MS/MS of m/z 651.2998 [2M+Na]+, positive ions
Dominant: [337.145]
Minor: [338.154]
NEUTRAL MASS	314.1543
FORMULA	C17H19FN4O
INSTRUMENT	Bruker timsTOF Pro 2
COLLISION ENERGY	20 eV
CCS	263.2
